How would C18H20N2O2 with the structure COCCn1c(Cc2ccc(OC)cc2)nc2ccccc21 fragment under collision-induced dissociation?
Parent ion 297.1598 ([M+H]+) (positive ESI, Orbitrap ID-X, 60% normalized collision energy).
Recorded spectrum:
s, > 30 % at m/z 59.049 [C3H7O+] 121.064 [C8H9O+] 131.060 [C8H7N2+] 145.076 [C9H9N2+].
m, 5–30 % at m/z 118.065 146.083 [C9H10N2+] 157.075 [C10H9N2+] 159.091 [C10H11N2+] 189.102 [C11H13N2O+] 239.118 [C15H15N2O+].
w, ≤ 5 % at m/z 91.054 [C7H7+] 104.049 116.049 [C8H6N+] 133.052 169.075 [C11H9N2+] 195.091 [C13H11N2+] 196.099 [C13H12N2+] 223.086 [C14H11N2O+] 297.160 [C18H21N2O2+].
